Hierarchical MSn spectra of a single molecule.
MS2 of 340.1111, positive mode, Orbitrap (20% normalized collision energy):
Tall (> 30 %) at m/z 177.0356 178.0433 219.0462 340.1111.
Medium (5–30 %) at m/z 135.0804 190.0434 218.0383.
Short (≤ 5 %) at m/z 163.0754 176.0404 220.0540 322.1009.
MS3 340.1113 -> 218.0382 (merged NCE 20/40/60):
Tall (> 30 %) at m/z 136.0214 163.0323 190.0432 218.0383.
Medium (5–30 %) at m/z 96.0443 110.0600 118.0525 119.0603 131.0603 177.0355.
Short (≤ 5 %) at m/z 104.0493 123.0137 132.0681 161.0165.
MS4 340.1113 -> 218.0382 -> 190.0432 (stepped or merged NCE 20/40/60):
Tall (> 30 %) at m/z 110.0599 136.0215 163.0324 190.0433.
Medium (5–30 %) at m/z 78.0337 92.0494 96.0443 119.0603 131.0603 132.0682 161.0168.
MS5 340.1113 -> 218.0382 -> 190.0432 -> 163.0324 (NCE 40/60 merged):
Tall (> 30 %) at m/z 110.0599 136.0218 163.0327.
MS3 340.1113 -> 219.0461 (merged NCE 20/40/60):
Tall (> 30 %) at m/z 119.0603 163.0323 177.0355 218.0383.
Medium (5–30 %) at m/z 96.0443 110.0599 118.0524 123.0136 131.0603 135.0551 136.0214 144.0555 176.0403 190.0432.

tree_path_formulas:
C18H18N3O2S+ -(C8H10O)-> C10H8N3OS+ -(CO)-> C9H8N3S+ -(CHN)-> C8H7N2S+
C18H18N3O2S+ -(C8H9O)-> C10H9N3OS+
Which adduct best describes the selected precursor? [M+H]+. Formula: C18H17N3O2S. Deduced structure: Cc1ccc(OCC(=O)Nc2ncc(-c3ccccn3)s2)c(C)c1.
